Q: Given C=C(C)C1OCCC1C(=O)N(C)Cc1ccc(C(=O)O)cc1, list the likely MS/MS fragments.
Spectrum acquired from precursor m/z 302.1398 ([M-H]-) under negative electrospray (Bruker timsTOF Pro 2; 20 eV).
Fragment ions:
107.050 = 3
111.081 = 2
146.061 = 5
168.103 = 25
171.118 = 9
186.092 = 2
228.140 = 14
258.150 = 86
302.140 = 100
